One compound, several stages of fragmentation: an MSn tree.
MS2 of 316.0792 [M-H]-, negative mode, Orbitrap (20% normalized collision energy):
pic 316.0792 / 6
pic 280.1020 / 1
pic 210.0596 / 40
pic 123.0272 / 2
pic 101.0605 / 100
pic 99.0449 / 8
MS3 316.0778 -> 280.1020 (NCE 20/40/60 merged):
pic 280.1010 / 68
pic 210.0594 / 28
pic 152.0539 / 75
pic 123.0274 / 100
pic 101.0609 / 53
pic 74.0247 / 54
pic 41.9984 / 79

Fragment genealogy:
C14H19ClNO3S- -(ClH)-> C14H18NO3S-
FORMULA	C14H20ClNO3S
SMILES	O=C(NCCCCc1ccc(Cl)s1)C(O)C1(O)CCC1
